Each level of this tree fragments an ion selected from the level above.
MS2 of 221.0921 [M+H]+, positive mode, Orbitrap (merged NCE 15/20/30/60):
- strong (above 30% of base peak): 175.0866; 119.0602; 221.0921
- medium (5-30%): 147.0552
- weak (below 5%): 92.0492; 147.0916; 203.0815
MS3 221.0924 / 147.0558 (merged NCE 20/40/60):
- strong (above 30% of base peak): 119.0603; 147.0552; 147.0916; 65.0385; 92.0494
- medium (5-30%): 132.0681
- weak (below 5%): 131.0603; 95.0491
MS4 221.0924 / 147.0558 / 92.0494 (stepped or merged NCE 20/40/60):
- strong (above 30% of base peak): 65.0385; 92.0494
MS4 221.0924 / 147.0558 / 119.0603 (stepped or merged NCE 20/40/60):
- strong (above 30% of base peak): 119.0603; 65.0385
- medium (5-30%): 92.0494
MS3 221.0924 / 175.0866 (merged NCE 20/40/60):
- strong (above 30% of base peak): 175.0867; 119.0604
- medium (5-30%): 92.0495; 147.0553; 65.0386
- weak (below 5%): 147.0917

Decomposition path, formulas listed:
C11H13N2O3+, minus C3H6O2 gives C8H7N2O+, minus C2HNO gives C6H6N+
C11H13N2O3+, minus C3H6O2 gives C8H7N2O+, minus CO gives C7H7N2+
C11H13N2O3+, minus CH2O2 gives C10H11N2O+
Formula: C11H12N2O3
Smiles: CCn1c(=O)n(CC(=O)O)c2ccccc21
